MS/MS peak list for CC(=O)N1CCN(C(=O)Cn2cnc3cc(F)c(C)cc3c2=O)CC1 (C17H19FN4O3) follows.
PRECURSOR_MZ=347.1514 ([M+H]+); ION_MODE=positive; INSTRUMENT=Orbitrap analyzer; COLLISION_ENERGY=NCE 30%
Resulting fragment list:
#1 219.057  999
#2 191.062  574
#3 209.072  339
#4 161.051  25
#5 129.102  24
